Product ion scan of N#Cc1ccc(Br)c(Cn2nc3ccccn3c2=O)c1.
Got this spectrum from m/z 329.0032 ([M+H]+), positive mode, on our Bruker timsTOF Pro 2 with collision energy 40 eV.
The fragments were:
M/Z	Relative intensity	annotation
78.0346	0.05
79.0424	0.46
114.0341	0.03	C8H4N+
115.0420	0.14	C8H5N+
135.0434	0.36	C6H5N3O+
193.9606	1.00	C8H5BrN+
221.0828	0.02	C13H9N4+
